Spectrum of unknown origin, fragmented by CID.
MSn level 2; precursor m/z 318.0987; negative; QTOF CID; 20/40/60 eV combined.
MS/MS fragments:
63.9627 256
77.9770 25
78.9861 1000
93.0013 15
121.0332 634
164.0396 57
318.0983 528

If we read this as [M-H]-, the neutral should be 318.0987 + 1.0073 = 319.1060 Da.
The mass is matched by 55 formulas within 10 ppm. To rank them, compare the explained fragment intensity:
C9H17N7O4S -0.9 ppm, 100%
C11H20F3NO4S -1.7 ppm, 100%
C14H19F2NO3S +1.9 ppm, 100%
C8H22ClN5O4S -6.7 ppm, 100%
C7H16F3N7O2S +6.7 ppm, 100%
Both C14H19F2NO3S and C9H17N7O4S account for the product ions equally. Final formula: C14H19F2NO3S (+1.9 ppm, RDBE 5).
What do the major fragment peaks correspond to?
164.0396 C5H10NO3S-, loss of C9H8F2
121.0332 C4H9O2S-, loss of C10H9F2NO
78.9861 CH3O2S-, loss of C13H15F2NO
63.9627 O2S-, loss of C14H18F2NO
Assign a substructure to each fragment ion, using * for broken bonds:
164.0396 *NC(=O)CS(=O)(=O)CCC
121.0332 *CS(=O)(=O)CCC
Hence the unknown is CCCS(=O)(=O)CC(=O)NCC(C)c1ccc(F)c(F)c1, corresponding to C14H19F2NO3S.
